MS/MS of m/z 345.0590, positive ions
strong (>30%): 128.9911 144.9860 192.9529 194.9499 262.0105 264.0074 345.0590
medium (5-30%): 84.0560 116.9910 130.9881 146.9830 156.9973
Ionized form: [M+H]+. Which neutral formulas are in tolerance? C13H14ClFN4O2S (+2.1 ppm), C12H3F3N10 (+6.7 ppm), C10H10ClFN8O3 (-9.1 ppm); 126 CHNOPSFCl formulas within 10 ppm. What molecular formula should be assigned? C13H14ClFN4O2S. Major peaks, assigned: 262.0105 C10H10ClFNO2S+; 192.9529 C6H3ClFO2S+; 84.0560 C3H6N3+. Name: 3-[1-(4-chloro-2-fluorobenzenesulfonyl)pyrrolidin-2-yl]-4-methyl-4H-1,2,4-triazole. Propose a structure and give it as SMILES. Cn1cnnc1C1CCCN1S(=O)(=O)c1ccc(Cl)cc1F. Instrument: Bruker timsTOF Pro 2. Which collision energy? stepped 20/40/60 eV. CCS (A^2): 171.1.
